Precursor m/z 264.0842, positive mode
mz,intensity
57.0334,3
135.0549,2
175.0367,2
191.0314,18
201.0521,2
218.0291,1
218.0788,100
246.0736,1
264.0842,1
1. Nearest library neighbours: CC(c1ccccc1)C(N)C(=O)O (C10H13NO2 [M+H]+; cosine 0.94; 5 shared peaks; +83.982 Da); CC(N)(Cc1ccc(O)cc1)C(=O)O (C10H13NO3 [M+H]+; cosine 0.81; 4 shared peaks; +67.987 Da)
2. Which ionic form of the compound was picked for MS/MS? [M+H]+
3. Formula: C11H12F3NO3
4. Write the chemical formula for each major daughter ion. 218.0788 C10H11F3NO+; 57.0334 C3H5O+
5. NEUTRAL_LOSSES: CH2O2 (formic acid (or H2O + CO)) to 218.0788
6. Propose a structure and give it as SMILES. CC(N)(Cc1ccc(OC(F)(F)F)cc1)C(=O)O
7. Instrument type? Orbitrap ID-X
8. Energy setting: NCE 30
